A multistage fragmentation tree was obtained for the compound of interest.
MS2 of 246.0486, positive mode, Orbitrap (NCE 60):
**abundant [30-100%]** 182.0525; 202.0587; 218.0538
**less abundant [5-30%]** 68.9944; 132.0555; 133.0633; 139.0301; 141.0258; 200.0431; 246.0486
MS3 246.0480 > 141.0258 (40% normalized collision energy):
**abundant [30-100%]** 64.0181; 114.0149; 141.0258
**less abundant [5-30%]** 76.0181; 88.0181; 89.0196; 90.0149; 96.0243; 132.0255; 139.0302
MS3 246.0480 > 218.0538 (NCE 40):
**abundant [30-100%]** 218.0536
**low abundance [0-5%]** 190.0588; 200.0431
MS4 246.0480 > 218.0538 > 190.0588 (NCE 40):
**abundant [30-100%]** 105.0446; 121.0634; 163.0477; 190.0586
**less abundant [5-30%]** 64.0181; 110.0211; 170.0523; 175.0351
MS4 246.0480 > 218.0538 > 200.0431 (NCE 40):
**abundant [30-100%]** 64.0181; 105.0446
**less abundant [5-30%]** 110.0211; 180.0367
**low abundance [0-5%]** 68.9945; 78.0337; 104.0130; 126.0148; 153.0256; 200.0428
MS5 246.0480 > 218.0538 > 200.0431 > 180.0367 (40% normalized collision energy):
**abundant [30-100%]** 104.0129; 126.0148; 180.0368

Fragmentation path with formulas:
C9H7F3N3O2+ -(CO)-> C8H7F3N3O+ -(CO)-> C7H7F3N3+
C9H7F3N3O2+ -(CO)-> C8H7F3N3O+ -(H2O)-> C8H5F3N3+ -(FH)-> C8H4F2N3+
ADDUCT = [M+H]+
FORMULA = C9H6F3N3O2
SMILES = Cn1c(C(F)(F)F)nc2cncc(C(=O)O)c21
